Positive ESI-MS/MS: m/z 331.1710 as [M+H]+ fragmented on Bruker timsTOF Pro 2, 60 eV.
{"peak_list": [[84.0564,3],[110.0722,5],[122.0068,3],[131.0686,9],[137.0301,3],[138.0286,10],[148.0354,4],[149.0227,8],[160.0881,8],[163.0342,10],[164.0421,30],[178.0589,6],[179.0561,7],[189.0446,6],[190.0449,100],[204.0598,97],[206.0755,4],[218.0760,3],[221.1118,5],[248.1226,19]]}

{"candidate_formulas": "C16H22N6S (+3.2 ppm), C10H24F2N6O2S (-3.7 ppm), C8H21ClF2N10 (+9.1 ppm); 45 CHNOPSFCl formulas within 10 ppm", "formula": "C16H22N6S", "fragments": "248.1226 C13H18N3S+; 206.0755 C10H12N3S+; 204.0598 C10H10N3S+; 190.0449 C9H8N3S+; 164.0421 C8H8N2S+; 163.0342 C8H7N2S+; 110.0722 C5H8N3+", "smiles": "Cc1nc(NC(C)c2nncn2C)c2c(CC(C)C)csc2n1", "name": "2-methyl-N-[1-(4-methyl-4H-1,2,4-triazol-3-yl)ethyl]-5-(2-methylpropyl)thieno[2,3-d]pyrimidin-4-amine"}
